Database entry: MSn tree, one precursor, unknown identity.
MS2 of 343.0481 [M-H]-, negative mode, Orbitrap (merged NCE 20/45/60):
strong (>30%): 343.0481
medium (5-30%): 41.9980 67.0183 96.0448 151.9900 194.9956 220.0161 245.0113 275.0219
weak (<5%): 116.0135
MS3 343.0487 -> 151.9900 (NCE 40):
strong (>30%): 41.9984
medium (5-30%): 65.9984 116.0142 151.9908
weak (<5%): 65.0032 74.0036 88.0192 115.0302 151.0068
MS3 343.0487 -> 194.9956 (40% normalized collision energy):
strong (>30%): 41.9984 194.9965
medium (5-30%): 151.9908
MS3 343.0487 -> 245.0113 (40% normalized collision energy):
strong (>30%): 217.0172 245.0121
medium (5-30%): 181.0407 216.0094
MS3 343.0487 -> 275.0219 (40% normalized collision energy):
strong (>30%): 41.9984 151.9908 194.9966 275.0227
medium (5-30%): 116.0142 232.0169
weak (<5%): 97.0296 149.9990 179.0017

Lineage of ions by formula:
C17H12ClN2O4- -(C10H9NO3)-> C7H3ClNO-
C17H12ClN2O4- -(C9H8O2)-> C8H4ClN2O2-
C17H12ClN2O4- -(C5H6O2)-> C12H6ClN2O2-
C17H12ClN2O4- -(C4H4O)-> C13H8ClN2O3-
Formula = C17H13ClN2O4
Smiles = O=C(Nc1ccc(Cl)cc1C(=O)NCc1ccco1)c1ccco1
